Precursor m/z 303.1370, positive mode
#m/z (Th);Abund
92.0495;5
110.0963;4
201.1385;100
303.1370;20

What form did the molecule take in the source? [M+H]+. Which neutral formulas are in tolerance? C12H24ClFO5 (+0.3 ppm), C16H19ClN4 (-0.3 ppm), C14H15FN6O (+1.9 ppm), C13H19F5O2 (-2.6 ppm), C13H25ClF2OS (+4.8 ppm); 20 CHNOPSFCl formulas within 5 ppm. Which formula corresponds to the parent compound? C16H19ClN4. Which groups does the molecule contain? tertiary amine, pyridine, piperidine, pyrrolidine, pyrazole, aryl chloride. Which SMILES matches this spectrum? Clc1cnn(C2CC3CCC(C2)N3Cc2cccnc2)c1. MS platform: Orbitrap ID-X. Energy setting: NCE 30.
